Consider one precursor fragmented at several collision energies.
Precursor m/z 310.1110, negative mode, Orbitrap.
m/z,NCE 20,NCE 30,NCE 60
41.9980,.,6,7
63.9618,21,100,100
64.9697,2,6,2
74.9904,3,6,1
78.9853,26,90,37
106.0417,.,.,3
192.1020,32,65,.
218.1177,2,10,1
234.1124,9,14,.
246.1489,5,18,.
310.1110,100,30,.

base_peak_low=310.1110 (C15H20NO4S-); base_peak_high=63.9618 (O2S-)
adduct: [M-H]-
fragments: 246.1489 C15H20NO2-; 218.1177 C13H16NO2-; 192.1020 C11H14NO2-; 78.9853 CH3O2S-; 63.9618 O2S-
formula: C15H21NO4S
smiles: O(CCCC)c1ccc(C(=O)NC2CCS(=O)(=O)C2)cc1
